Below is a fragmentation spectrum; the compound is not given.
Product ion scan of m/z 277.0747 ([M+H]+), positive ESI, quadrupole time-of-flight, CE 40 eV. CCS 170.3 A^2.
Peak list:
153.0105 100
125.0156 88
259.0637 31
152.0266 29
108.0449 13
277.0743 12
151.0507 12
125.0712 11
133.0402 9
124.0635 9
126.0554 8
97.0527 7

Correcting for [M+H]+, the parent compound comes out at 277.0747 - 1.0073 = 276.0674 Da.
Of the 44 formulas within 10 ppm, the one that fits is C14H13ClN2O2 (+3.1 ppm, RDBE 9).
Going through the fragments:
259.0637 C14H12ClN2O+, loss of water (H2O)
153.0105 C8H6ClO+, loss of C6H8N2O
152.0266 C8H7ClN+, loss of C6H7NO2
125.0156 C7H6Cl+, loss of C7H8N2O2; chlorobenzyl
108.0449 C6H6NO+, loss of C8H8ClNO
It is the C14H13ClN2O2 compound drawn as Cc1c(Cl)cccc1C(=O)Nc1c[nH]c(=O)c(C)c1.
